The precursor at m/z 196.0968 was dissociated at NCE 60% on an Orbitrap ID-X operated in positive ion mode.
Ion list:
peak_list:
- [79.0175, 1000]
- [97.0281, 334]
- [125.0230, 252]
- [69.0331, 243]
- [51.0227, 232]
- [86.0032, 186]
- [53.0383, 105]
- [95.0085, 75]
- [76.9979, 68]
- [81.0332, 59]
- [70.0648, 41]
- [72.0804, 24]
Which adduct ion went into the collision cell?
[M+H]+
State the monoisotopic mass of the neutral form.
195.0895
Identify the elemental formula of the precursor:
C10H14NO3+
Annotated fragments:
125.0230 C6H5O3+, 97.0281 C5H5O2+, 86.0032 C6N+, 81.0332 C5H5O+, 79.0175 C5H3O+, 69.0331 C4H5O+, 53.0383 C4H5+, 51.0227 C4H3+
Ion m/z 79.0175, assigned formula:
C5H3O+
Which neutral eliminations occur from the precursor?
C4H9N (pyrrolidine) to 125.0230
Fingerprint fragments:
70.0648 = pyrrolinium (proline/pyrrolidine immonium)
Which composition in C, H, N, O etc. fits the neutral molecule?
C10H13NO3
Sum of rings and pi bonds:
5
Functional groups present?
carboxylic acid; tertiary amine; pyrrolidine; furan
Can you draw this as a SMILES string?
O=C(O)c1ccc(CN2CCCC2)o1
